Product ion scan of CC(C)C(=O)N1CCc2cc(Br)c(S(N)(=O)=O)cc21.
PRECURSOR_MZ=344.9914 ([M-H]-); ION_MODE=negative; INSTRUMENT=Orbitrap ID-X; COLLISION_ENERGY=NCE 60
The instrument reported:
[77.9652|476, 78.9185|999, 79.9808|64, 116.0505|73, 131.0614|64, 195.0236|187]
